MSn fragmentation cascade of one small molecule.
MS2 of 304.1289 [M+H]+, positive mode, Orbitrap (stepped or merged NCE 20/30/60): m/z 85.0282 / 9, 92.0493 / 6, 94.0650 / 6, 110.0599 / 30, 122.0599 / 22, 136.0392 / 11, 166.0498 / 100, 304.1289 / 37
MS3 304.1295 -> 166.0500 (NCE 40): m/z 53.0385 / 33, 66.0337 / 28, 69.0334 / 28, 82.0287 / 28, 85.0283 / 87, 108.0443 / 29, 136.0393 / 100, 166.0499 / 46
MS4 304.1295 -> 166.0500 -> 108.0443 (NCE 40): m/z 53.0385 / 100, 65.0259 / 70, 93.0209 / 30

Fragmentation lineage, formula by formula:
C15H18N3O4+ -(C7H10N2O)-> C8H8NO3+ -(C2H2O2)-> C6H6NO+
Q: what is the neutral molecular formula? C15H17N3O4
Structure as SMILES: COc1ccc(C(=O)NCc2cccnc2OC)c(OC)n1
So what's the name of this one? 2,6-DIMETHOXY-N-[(2-METHOXYPYRIDIN-3-YL)METHYL]PYRIDINE-3-CARBOXAMIDE
